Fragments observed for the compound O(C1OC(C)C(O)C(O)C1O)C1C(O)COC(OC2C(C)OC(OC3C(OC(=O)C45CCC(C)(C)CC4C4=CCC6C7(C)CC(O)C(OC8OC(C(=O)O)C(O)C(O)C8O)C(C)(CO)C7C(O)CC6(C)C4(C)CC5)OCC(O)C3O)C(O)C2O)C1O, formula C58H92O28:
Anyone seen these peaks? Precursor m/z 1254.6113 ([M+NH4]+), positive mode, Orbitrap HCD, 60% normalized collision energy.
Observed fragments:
ion 83.0489: 89 "C5H7O+"; ion 85.0283: 85 "C4H5O2+"; ion 105.0698: 86; ion 119.0854: 87; ion 133.1009: 100; ion 145.1009: 97; ion 157.1014: 77
